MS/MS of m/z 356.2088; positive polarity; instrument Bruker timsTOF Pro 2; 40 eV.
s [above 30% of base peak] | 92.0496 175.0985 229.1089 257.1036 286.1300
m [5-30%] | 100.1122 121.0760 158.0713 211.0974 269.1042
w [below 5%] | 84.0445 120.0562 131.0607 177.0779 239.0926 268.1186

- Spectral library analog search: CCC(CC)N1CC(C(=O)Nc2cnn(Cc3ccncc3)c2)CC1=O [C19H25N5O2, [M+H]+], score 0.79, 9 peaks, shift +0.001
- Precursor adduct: [M+H]+
- Neutral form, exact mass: 355.2008
- Possible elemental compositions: C19H25N5O2 (+2.0 ppm), C17H30N3O3P (-2.7 ppm), C19H30FNO2S (+9.6 ppm); 33 CHNOPSFCl formulas within 10 ppm
- So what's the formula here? C19H25N5O2
- What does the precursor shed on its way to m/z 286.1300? C5H10
- Structure, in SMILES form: CCC(CC)N1CC(C(=O)Nc2cnn(Cc3ccccn3)c2)CC1=O
